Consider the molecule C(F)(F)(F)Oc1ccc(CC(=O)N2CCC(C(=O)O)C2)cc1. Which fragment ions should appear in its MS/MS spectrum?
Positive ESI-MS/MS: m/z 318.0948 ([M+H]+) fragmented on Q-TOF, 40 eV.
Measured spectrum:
+++ [over 30%]	175.0378
++ [5 to 30%]	98.0607; 116.0714
+ [up to 5%]	70.0659; 109.0458
